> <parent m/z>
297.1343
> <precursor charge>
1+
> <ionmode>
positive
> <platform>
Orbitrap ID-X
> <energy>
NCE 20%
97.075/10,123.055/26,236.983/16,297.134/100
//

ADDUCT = [M+H]+
FORMULA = C16H16N4O2
FRAGMENTS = 123.055 C6H7N2O+; 97.075 C5H9N2+
RDBE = 11
SMILES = CCn1cc(C(=O)Nc2cc(-c3ncco3)ccc2C)cn1
NAME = 1-ethyl-N-[2-methyl-5-(1,3-oxazol-2-yl)phenyl]-1H-pyrazole-4-carboxamide
